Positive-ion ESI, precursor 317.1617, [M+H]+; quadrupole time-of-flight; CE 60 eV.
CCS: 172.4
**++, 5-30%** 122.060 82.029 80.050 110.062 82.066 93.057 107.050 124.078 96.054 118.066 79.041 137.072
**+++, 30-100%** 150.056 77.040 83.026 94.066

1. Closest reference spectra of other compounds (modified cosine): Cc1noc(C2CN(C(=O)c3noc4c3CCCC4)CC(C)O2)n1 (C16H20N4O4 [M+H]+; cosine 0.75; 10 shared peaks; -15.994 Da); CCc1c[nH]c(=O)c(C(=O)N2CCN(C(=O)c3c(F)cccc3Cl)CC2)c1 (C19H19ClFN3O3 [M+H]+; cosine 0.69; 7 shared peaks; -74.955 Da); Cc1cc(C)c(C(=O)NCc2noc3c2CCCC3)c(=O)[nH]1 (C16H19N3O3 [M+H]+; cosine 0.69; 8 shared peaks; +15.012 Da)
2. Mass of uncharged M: 316.1535
3. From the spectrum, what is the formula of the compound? C16H20N4O3
4. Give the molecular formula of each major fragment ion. 150.056 C8H8NO2+, 122.060 C7H8NO+, 110.062 C6H8NO+, 94.066 C6H8N+, 83.026 C3H3N2O+, 82.066 C5H8N+, 82.029 C4H4NO+, 80.050 C5H6N+
5. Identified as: 3-[3-(3-methyl-1,2,4-oxadiazol-5-yl)piperidine-1-carbonyl]-4,5,6,7-tetrahydro-1,2-benzoxazole
6. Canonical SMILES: C1CCN(C(=O)c2noc3c2CCCC3)CC1c1nc(C)no1
